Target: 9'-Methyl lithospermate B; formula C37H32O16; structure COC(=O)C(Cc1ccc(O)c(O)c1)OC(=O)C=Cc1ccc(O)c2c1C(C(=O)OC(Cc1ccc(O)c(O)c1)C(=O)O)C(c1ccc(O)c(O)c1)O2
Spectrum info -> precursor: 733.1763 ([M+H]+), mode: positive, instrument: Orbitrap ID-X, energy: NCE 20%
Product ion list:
195.065 [100] (C10H11O4+)
323.055 [75] (C18H11O6+)
295.061 [49] (C17H11O5+)
153.055 [19] (C8H9O3+)
135.044 [15] (C8H7O2+)
535.123 [11] (C28H23O11+)
163.039 [6] (C9H7O3+)
507.130 [6] (C27H23O10+)
341.066 [5] (C18H13O7+)
181.050 [4] (C9H9O4+)
365.065 [3] (C20H13O7+)
213.019 [3] (C12H5O4+)
297.077 [3] (C17H13O5+)
